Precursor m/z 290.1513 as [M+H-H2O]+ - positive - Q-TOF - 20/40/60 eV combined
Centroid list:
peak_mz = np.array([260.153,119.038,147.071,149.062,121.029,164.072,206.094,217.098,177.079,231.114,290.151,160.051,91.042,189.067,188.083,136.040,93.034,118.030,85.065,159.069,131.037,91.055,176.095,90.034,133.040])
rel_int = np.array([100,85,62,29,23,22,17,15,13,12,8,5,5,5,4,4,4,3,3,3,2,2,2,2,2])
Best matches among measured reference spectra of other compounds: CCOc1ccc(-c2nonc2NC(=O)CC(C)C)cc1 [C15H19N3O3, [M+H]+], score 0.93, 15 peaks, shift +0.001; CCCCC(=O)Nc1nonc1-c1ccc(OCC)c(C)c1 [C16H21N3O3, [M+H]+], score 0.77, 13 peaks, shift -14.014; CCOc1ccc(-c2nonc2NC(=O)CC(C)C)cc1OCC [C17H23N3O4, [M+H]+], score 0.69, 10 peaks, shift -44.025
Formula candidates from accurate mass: C15H27ClFNS (+3.0 ppm), C15H21N3O4 (+4.5 ppm), C10H22ClN7O2 (+7.3 ppm), C16H22FN3S (+8.9 ppm); 23 CHNOPSFCl formulas within 10 ppm
Give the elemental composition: C15H21N3O4
Give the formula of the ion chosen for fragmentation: C15H20N3O3+
Which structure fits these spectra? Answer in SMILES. Cc1cc(O)cc(=O)n1CC(=O)N1CC2OCCN(C)C2C1
